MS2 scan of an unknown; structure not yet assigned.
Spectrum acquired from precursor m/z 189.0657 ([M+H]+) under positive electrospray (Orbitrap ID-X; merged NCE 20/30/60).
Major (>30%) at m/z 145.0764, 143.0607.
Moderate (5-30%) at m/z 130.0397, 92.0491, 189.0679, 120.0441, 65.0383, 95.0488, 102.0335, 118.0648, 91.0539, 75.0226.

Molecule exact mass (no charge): 188.0586
Best-matching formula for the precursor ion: C10H9N2O2+
Identify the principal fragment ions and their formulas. 143.0607 C9H7N2+
What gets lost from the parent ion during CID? CH2O2 (formic acid (or H2O + CO)) to 143.0607
Which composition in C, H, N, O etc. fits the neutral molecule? C10H8N2O2
double_bond_equivalents: 8
Structure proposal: c12ccccc1nc(C(=O)O)c(C)n2
